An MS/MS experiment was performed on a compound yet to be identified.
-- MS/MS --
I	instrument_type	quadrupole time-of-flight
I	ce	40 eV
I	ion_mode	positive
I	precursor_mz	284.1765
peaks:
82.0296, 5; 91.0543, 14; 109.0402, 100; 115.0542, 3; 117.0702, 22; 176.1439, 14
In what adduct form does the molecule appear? [M+H]+. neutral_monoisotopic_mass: 283.1685. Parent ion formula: C17H22N3O+. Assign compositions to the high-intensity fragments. 117.0702 C9H9+; 109.0402 C5H5N2O+; 91.0543 C7H7+. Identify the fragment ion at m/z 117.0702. C9H9+. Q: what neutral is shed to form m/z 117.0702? C8H13N3O. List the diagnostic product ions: 91.0543 = benzyl/tropylium. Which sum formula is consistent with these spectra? C17H21N3O. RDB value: 9. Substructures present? amide; benzene ring; piperidine; pyrazole. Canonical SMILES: c1ccccc1C1CCN(C(=O)c2cn[nH]c2C)CC1C.
